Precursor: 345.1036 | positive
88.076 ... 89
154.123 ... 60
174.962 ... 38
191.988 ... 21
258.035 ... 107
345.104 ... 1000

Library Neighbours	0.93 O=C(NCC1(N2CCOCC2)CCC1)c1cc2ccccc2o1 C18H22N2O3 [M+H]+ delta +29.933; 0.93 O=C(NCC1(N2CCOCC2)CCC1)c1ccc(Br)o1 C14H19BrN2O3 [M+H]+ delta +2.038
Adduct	[M+H]+
Neutral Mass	344.0961
Formula	C15H21ClN2O3S
Smiles	O=S(=O)(NCC1(N2CCOCC2)CCC1)c1ccccc1Cl
Instrument	Orbitrap ID-X
Collision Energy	NCE 20%
